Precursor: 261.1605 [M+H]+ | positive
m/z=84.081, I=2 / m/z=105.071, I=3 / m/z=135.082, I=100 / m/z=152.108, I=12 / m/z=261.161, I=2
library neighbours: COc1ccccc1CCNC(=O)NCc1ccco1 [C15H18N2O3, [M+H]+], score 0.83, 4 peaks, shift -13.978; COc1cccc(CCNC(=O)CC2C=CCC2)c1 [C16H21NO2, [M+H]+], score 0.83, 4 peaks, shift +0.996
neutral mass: 260.1525
candidate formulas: C15H20N2O2 (+2.9 ppm), C14H25ClO2 (-4.2 ppm), C8H17FN8O (+8.8 ppm); 8 CHNOPSFCl formulas within 10 ppm
formula: C15H20N2O2
fragments: 152.108 C9H14NO+; 135.082 C9H11O+; 105.071 C8H9+
smiles: c1cccc(CCNC(=O)NC(C#C)CC)c1OC
instrument: Bruker timsTOF Pro 2
collision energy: 20 eV
ccs: 159.7
